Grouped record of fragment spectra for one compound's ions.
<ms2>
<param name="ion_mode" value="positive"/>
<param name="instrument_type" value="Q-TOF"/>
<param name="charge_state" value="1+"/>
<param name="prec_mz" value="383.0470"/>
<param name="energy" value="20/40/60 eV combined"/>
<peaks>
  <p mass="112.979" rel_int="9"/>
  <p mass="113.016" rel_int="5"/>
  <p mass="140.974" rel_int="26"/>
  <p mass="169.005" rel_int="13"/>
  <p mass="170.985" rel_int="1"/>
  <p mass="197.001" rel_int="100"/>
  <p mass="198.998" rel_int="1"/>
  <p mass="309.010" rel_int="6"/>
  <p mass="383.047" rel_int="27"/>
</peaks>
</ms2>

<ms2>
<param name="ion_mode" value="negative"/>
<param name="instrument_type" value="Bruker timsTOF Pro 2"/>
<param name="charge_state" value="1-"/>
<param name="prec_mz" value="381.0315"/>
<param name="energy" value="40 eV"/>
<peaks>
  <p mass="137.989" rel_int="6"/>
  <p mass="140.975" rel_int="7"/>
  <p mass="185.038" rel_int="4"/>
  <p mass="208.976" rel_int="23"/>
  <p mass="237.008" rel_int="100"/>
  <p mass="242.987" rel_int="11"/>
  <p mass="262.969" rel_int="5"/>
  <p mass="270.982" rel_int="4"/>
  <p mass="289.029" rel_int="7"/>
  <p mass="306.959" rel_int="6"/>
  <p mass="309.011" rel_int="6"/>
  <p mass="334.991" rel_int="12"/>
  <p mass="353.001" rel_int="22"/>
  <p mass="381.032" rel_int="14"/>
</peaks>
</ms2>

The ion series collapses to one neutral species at 382.0397 from 383.0470 as [M+H]+; 382.0388 from 381.0315 as [M-H]-.
Write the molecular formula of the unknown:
C16H15ClN2O5S
What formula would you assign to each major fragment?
from the [M+H]+ precursor, 309.010 C13H10ClN2O3S+; 197.001 C9H6ClO3+; 169.005 C8H6ClO2+; 140.974 C6H2ClO2+; 112.979 C5H2ClO+
Top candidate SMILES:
CCOC(=O)Cc1csc(NC(=O)c2cc(Cl)c3c(c2)OCCO3)n1
